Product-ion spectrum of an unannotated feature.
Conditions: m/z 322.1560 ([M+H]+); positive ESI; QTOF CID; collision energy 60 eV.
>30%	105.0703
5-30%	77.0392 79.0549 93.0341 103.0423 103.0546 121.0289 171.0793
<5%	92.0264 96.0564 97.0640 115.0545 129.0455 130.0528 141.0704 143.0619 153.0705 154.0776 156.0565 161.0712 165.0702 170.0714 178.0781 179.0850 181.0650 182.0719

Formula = C19H19N3O2
Groups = amide; benzene ring; pyrazole
Smiles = Cc1cccc(COc2cccc(C(=O)Nc3cc(C)n[nH]3)c2)c1
